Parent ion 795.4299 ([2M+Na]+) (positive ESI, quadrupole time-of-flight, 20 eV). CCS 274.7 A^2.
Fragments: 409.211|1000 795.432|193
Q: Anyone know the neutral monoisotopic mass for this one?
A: 386.2206
Q: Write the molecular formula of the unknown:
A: C22H30N2O4
